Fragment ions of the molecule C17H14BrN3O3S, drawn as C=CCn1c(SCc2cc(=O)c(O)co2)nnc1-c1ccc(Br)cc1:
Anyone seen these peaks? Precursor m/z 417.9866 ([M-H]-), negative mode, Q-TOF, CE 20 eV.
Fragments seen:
strong (>30%): 253.9390 [C8H5BrN3S-] 293.9707 [C11H9BrN3S-]
medium (5-30%): 123.0082 [C6H3O3-] 252.9319 417.9843 [C17H13BrN3O3S-]
weak (<5%): 125.0230 [C6H5O3-] 371.9815 [C16H11BrN3OS-] 399.9748 [C17H11BrN3O2S-]
Ion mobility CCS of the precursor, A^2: 188.8
